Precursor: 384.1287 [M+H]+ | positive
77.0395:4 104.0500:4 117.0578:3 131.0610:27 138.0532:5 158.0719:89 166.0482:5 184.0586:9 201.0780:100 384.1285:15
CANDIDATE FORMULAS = C8H18ClF4N9O2 (+1.6 ppm), C16H16F3N5O3 (+2.3 ppm), C10H19ClFN9O4 (-4.8 ppm), C12H22ClF4N3O4 (-5.4 ppm), C15H20F3NO7 (+5.8 ppm); 121 CHNOPSFCl formulas within 10 ppm
FORMULA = C16H16F3N5O3
FRAGMENTS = 184.0586 C6H9F3NO2+, 166.0482 C6H7F3NO+, 138.0532 C5H7F3N+
SMILES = O=C(O)C1CN(C(=O)NCc2ncnn2-c2ccccc2)CC1C(F)(F)F
INSTRUMENT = Bruker timsTOF Pro 2
COLLISION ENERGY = 20/40/60 eV combined
CCS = 185.8
